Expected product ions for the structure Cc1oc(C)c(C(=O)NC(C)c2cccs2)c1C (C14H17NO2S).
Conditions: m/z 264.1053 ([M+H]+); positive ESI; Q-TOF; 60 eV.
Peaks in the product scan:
high [above 30% of base peak]: 67.0538 [C5H7+]	77.0387 [C6H5+]	78.0458 [C6H6+]	111.0265 [C6H7S+]
mid [5-30%]: 65.0383 [C5H5+]	70.9949	85.0096 [C4H5S+]	137.0602 [C8H9O2+]
low [below 5%]: 65.0423	81.0703 [C6H9+]	83.0850 [C6H11+]	93.0713 [C7H9+]	109.0111 [C6H5S+]	109.0648 [C7H9O+]	110.0204 [C6H6S+]	111.0789 [C7H11O+]
Ion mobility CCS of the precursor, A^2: 157.9
